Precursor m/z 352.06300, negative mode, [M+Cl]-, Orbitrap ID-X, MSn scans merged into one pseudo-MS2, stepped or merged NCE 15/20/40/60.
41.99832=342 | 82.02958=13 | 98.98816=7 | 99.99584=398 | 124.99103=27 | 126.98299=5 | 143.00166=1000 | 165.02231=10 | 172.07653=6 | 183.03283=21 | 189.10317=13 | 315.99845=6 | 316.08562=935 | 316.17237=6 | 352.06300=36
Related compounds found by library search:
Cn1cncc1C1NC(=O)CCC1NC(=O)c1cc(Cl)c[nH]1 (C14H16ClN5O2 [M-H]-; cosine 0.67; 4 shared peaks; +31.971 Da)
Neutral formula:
C16H16ClN3O2
Assign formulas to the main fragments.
316.08562 C16H15ClN3O2-; 143.00166 C5H4ClN2O-; 99.99584 C4H3ClN-; 41.99832 CNO-
functional_groups:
amide, lactam, benzene ring, aryl chloride
Structure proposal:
c1ccccc1C1NC(=O)CCC1NC(=O)c1cc(Cl)c[nH]1
